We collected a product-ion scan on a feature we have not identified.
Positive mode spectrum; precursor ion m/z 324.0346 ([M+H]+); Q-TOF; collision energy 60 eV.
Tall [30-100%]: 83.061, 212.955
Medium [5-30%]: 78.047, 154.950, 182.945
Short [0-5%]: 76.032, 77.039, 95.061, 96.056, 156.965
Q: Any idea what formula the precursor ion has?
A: C13H15BrN3O2+
Q: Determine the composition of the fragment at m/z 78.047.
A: C6H6+
Q: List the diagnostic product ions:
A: 77.039 = phenyl
Q: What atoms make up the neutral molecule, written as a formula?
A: C13H14BrN3O2
Q: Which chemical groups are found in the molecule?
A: secondary amine; benzene ring; imidazole; aryl bromide
Q: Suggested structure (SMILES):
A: Brc1cc(CNCc2cncn2C)cc2c1OCO2
